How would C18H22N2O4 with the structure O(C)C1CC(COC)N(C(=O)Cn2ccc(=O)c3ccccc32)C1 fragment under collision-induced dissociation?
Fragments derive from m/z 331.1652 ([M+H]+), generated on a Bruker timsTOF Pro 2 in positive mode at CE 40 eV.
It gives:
80.050 <0.24>, 94.066 <0.45>, 96.081 <0.50>, 126.092 <0.76>, 158.061 <0.83>, 158.118 <1.00>, 186.056 <0.28>, 331.166 <0.56>
